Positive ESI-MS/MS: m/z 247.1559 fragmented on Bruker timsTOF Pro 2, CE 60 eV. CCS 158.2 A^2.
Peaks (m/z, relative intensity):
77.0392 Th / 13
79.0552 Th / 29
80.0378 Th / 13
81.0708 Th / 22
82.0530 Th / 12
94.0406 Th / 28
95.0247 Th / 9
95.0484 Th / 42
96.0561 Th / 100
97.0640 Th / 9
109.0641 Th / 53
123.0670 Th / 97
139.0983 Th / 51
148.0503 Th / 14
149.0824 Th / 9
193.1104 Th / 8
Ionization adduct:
[M+H]+
Formula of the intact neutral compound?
C13H18N4O
SMILES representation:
CN(C)c1ncncc1NC(=O)C1CC=CCC1
